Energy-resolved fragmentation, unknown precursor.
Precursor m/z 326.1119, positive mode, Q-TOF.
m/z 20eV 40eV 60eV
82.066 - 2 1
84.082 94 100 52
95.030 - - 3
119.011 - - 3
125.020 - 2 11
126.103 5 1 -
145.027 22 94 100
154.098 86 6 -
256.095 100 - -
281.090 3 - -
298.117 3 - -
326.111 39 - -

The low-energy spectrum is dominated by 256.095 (C13H13F3NO+), the high-energy spectrum by 145.027 (C7H4F3+).
How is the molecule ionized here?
[M+H]+
From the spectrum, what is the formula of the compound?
C15H14F3N3O2
Can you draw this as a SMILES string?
O=C(Cc1cc(F)c(F)cc1F)N1CCCCC1c1ncon1
